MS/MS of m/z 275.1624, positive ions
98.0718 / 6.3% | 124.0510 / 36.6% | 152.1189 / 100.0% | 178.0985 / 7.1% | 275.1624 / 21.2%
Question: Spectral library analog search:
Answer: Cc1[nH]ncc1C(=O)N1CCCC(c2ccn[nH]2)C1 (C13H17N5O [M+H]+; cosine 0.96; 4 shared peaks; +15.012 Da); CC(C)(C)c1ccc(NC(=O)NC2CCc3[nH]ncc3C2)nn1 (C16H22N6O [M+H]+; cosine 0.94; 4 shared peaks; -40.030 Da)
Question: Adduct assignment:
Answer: [M+H]+
Question: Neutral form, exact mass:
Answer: 274.1542
Question: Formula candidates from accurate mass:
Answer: C12H22F4O2 (-1.7 ppm), C11H23N4O2P (-2.7 ppm), C13H18N6O (+3.3 ppm), C8H18F4N6 (+8.1 ppm); 14 CHNOPSFCl formulas within 10 ppm
Question: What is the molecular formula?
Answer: C13H18N6O
Question: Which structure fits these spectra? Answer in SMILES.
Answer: Cn1ccc(NC(=O)Nc2ccc(C(C)(C)C)nn2)n1
Question: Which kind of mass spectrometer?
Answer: Bruker timsTOF Pro 2
Question: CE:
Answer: 20 eV
Question: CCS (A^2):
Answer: 167.2
